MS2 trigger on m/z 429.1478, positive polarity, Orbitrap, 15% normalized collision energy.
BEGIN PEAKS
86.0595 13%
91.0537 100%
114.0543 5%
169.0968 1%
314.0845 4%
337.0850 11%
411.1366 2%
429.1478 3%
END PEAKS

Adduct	[M+H]+
Candidate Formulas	C22H24N2O5S (-0.2 ppm), C12H28ClF3N6OS2 (-0.3 ppm), C24H25ClO5 (+3.4 ppm), C12H25N6O9P (-3.6 ppm), C13H23F3N8OS2 (+3.9 ppm); 117 CHNOPSFCl formulas within 5 ppm
Formula	C22H24N2O5S
Fragments	337.0850 C15H17N2O5S+, 314.0845 C17H16NO3S+, 114.0543 C5H8NO2+, 91.0537 C7H7+, 86.0595 C4H8NO+
Diagnostic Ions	91.0537 = benzyl/tropylium
Smiles	CCN1C(C(=O)N2CCOCC2)=C(OCc2ccccc2)c2ccccc2S1(=O)=O
